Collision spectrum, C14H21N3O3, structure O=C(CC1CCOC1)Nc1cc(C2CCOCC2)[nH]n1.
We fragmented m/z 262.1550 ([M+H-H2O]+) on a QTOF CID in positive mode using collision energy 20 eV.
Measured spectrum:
STRONG, >30%	84.0810 [C5H10N+], 109.0764 [C6H9N2+], 234.1606 [C13H20N3O+]
MEDIUM, 5-30%	151.0871 [C8H11N2O+], 262.1551 [C14H20N3O2+]
CCS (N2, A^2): 154.1
